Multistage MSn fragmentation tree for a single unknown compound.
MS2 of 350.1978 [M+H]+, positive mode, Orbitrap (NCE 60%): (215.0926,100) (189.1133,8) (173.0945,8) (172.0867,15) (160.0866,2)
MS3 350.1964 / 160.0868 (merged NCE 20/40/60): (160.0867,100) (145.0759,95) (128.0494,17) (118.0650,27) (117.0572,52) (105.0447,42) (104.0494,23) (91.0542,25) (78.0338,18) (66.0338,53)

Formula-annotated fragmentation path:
C20H24N5O+, minus C11H14N2O gives C9H10N3+
Q: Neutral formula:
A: C20H23N5O
Q: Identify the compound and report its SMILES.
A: Cn1nc(-c2cccnc2)cc1CNC(=O)NCCCc1ccccc1
